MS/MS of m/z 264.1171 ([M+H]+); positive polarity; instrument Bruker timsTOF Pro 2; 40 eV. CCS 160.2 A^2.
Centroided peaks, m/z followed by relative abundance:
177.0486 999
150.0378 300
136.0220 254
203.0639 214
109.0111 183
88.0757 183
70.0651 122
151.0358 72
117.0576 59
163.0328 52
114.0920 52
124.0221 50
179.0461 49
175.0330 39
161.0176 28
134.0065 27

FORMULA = C13H17N3OS
RDBE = 7
GROUPS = alcohol; tertiary amine; benzene ring; piperazine; thiazole
SMILES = OCCN1CCN(c2nc3ccccc3s2)CC1
